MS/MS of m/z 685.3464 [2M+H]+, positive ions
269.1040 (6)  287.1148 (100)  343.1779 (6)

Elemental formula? C18H22N4O3. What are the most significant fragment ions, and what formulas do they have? 343.1779 C18H23N4O3+, 287.1148 C14H15N4O3+, 269.1040 C14H13N4O2+. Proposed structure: Cc1cc(C(=O)OC(C)(C)C)cc(C(=O)N2CCn3cnnc3C2)c1. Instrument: Bruker timsTOF Pro 2. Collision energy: 40 eV. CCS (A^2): 250.8.
